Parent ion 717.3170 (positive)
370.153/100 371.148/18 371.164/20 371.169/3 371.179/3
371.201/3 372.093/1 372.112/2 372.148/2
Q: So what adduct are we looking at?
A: [2M+Na]+
Q: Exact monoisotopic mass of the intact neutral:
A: 347.1634
Q: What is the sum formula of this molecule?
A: C21H21N3O2
Q: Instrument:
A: Bruker timsTOF Pro 2
Q: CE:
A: 60 eV
Q: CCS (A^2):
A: 271.5
